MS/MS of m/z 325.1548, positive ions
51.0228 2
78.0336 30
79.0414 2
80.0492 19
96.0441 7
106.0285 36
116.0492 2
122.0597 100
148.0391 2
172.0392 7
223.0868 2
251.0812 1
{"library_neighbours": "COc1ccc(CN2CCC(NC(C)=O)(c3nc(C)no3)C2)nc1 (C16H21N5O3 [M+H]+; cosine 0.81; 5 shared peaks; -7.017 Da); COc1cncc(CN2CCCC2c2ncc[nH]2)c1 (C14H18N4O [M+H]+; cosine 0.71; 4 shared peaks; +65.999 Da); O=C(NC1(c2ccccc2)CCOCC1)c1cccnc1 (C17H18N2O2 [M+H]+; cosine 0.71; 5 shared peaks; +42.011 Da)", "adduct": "[M+H]+", "neutral_mass": "324.1474", "candidate_formulas": "C10H22FN6O3P (+0.1 ppm), C19H20N2O3 (+0.4 ppm), C17H22F2N2S (+1.1 ppm), C13H21N6O2P (+3.6 ppm), C17H25O4P (-4.7 ppm); 21 CHNOPSFCl formulas within 5 ppm", "formula": "C19H20N2O3", "rdbe": "11", "smiles": "CCCCN1C(=O)C(O)(CC(=O)c2cccnc2)c2ccccc21", "instrument": "Orbitrap ID-X", "collision_energy": "NCE 60"}
